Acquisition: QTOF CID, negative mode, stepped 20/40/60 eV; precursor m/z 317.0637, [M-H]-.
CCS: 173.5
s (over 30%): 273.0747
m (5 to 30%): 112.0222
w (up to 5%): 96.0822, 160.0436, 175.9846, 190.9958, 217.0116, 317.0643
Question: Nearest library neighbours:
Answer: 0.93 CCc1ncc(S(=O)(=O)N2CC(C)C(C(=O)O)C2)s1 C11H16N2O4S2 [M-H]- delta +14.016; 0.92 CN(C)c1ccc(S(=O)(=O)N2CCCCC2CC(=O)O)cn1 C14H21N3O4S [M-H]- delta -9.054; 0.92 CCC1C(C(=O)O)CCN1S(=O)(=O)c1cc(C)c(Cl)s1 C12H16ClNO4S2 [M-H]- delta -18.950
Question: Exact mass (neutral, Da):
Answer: 318.0708
Question: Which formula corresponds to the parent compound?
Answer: C12H18N2O4S2
Question: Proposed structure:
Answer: CCc1ncc(S(=O)(=O)N2CC(C(=O)O)CCC2C)s1
Question: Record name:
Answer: 1-[(2-ethyl-1,3-thiazol-5-yl)sulfonyl]-6-methylpiperidine-3-carboxylic acid
